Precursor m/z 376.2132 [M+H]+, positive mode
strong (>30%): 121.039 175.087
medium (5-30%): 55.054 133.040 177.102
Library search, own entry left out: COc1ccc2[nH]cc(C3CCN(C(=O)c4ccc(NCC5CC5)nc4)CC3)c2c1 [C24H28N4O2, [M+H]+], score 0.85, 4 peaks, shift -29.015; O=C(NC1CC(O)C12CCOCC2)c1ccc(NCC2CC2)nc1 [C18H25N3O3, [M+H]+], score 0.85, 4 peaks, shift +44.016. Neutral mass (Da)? 375.2059. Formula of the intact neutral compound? C22H25N5O. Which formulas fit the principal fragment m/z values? 175.087 C10H11N2O+; 121.039 C6H5N2O+; 55.054 C4H7+. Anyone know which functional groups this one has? amide; pyridine; piperidine. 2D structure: O=C(c1ccc(NCC2CC2)nc1)N1CCC(c2c[nH]c3ncccc23)CC1. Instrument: Orbitrap ID-X. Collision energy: 45% (normalized).
